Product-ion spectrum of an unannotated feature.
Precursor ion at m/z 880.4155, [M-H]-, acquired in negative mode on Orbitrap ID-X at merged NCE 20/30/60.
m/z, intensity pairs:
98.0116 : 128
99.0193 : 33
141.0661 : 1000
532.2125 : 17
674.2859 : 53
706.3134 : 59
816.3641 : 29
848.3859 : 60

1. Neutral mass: 881.4224
2. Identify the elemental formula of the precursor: C49H54N9O7-
3. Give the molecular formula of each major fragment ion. 848.3859 C48H50N9O6-, 706.3134 C42H40N7O4-
4. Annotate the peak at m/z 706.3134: C42H40N7O4-
5. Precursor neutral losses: CH4O (methanol) to 848.3859
6. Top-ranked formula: C49H55N9O7
7. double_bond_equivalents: 27
8. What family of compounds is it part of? Carboxylic acids and derivatives / Amino acids, peptides, and analogues
9. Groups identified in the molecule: amide; methoxy; carbamate; benzene ring; indole; pyrrolidine; imidazole
10. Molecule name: Elbasvir
11. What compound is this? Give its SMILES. c1(-c2ccc3c(c2)cc2n3C(c3ccccc3)Oc3cc(-c4cnc(C5CCCN5C(=O)C(NC(=O)OC)C(C)C)[nH]4)ccc3-2)cnc(C2CCCN2C(=O)C(NC(=O)OC)C(C)C)[nH]1
